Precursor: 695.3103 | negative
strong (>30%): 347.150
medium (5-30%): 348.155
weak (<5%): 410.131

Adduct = [2M-H]-
Formula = C20H20N4O2
Fragments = 347.150 C20H19N4O2-
Rdbe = 13
Instrument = Bruker timsTOF Pro 2
Collision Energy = 20 eV
Ccs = 271.4
